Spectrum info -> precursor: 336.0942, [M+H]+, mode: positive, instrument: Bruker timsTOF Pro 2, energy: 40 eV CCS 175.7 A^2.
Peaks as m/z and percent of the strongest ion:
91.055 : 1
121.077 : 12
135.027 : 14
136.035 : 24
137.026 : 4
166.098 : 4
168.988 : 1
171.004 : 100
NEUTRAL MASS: 335.0859
FORMULA: C16H18ClN3OS
RDBE: 9
GROUPS: amide, thiophene, pyrazole, aryl chloride
SMILES: N(C(=O)C1CCc2[nH]ncc2C1)C1CCCc2sc(Cl)cc21
